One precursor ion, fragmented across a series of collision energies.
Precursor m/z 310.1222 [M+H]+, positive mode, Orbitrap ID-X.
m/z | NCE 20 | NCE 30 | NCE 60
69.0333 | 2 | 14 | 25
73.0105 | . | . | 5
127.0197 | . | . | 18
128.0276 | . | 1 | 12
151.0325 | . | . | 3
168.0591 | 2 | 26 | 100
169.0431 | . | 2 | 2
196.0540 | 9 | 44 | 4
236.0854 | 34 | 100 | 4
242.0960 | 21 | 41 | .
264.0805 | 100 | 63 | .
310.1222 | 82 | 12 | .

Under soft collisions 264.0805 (C12H14N3O2S+) leads; under hard collisions 168.0591 (C7H10N3S+) leads.
Annotated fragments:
264.0805 C12H14N3O2S+; 242.0960 C10H16N3O2S+; 236.0854 C11H14N3OS+; 196.0540 C8H10N3OS+; 168.0591 C7H10N3S+; 128.0276 C4H6N3S+; 127.0197 C4H5N3S+; 69.0333 C4H5O+
Which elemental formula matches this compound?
C14H19N3O3S
Identify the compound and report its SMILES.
CCOC(=O)C(CC)Sc1ccc(NC(=O)C2CC2)nn1
